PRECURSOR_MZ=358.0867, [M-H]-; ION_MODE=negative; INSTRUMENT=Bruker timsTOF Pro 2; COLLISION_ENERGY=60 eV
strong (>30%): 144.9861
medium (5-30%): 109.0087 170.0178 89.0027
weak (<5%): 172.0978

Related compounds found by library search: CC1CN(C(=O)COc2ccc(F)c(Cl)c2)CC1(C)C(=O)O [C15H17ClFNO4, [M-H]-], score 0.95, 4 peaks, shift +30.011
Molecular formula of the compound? C16H19ClFNO5
Which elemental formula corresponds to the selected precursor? C16H18ClFNO5-
Product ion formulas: 170.0178 C8H6ClFN-, 144.9861 C6H3ClFO-, 89.0027 C6HO-
Compound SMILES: O=C(O)CCN(C(=O)COc1ccc(F)c(Cl)c1)C1CCOCC1
